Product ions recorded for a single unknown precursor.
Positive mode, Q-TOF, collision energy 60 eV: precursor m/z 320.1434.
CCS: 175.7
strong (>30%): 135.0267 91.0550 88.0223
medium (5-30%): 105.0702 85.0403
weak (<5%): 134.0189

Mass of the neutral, [M+H]+ basis: 320.1434 - 1.0073 = 319.1361 Da
Formula: C16H21N3O2S, +2.1 ppm, RDBE 8 (one of 43 candidates at 10 ppm).
Can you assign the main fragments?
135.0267 C8H7S+, loss of C8H15N3O2
105.0702 C8H9+, loss of C8H13N3O2S
91.0550 C7H7+, loss of C9H15N3O2S; benzyl/tropylium
88.0223 C3H6NS+, loss of C13H16N2O2
85.0403 C3H5N2O+, loss of C13H17NOS
Formula C16H21N3O2S - structure C=CCNC(=O)NC(=O)CN1CCSCC1c1ccccc1.
